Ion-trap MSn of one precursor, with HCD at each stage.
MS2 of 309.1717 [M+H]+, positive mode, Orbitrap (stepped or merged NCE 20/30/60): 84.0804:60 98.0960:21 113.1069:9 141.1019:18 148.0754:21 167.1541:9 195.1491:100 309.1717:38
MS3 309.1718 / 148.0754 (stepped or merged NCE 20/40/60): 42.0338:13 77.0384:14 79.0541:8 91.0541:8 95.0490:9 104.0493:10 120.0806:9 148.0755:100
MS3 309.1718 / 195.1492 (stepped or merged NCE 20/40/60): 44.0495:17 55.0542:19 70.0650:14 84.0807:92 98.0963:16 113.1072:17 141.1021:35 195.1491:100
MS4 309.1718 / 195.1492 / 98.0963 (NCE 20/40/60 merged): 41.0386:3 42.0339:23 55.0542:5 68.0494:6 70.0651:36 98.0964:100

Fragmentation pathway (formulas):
C15H22FN4O2+, minus C6H12FN3O gives C9H10NO+
C15H22FN4O2+, minus C4H3FN2O gives C11H19N2O+, minus C5H7NO gives C6H12N+
{"formula": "C15H21FN4O2", "name": "3-{4-[(5-fluoropyrimidin-2-yl)oxy]piperidin-1-yl}azepan-2-one", "smiles": "O=C1NCCCCC1N1CCC(Oc2ncc(F)cn2)CC1"}
